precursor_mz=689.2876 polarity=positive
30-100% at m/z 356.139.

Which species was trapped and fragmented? [2M+Na]+
Formula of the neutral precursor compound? C17H20FN3O3
Instrument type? Bruker timsTOF Pro 2
Energy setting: 20 eV
CCS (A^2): 263.5
